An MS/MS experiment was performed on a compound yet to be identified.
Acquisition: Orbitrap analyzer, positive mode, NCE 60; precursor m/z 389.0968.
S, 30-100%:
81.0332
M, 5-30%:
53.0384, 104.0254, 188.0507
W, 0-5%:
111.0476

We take [M+H]+, so the intact neutral weighs 389.0968 - 1.0073 = 388.0895 Da.
Note: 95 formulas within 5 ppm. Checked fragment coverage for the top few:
C17H11F3N6O2 -0.1 ppm, 100%
C19H17FN2O4S +0.6 ppm, 100%
C20H21O4PS -0.8 ppm, 100%
Fragment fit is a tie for C19H17FN2O4S and C17H11F3N6O2. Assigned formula C19H17FN2O4S (+0.6 ppm, RDBE 12).
Top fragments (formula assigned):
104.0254 C7H4O+, loss of C12H14FN2O3S
81.0332 C5H5O+, loss of C14H13FN2O3S
53.0384 C4H5+, loss of C15H13FN2O4S
Fragment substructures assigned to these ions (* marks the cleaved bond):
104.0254 *C(=O)c1cccc(*)c1
81.0332 *Cc1ccco1
Note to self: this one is CN(Cc1ccco1)C(=O)c1cccc(S(=O)(=O)Nc2ccccc2F)c1, C19H17FN2O4S.
